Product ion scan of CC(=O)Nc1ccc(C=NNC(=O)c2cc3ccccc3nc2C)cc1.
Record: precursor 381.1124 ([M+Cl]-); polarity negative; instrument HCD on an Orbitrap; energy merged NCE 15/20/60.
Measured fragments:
Big peaks: 345.1357 | Mid-size peaks: 41.9980	117.0452	161.0709	167.0607 | Small peaks: 142.0655	174.0553
